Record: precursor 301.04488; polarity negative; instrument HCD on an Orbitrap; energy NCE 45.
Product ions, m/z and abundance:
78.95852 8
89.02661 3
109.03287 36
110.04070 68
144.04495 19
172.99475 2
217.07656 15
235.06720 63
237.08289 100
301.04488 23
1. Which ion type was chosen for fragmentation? [M-H]-
2. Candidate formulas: C15H11FN2O2S (-1.2 ppm), C9H19ClN2O3S2 (-1.3 ppm), C16H15O2PS (-2.9 ppm), C11H14ClF3O4 (-3.7 ppm), C10H20ClO4PS (+4.3 ppm); 34 CHNOPSFCl formulas within 5 ppm
3. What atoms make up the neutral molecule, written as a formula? C15H11FN2O2S
4. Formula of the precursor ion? C15H10FN2O2S-
5. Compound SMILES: O=S(=O)(Nc1cccc(F)c1)c1ccc2ncccc2c1
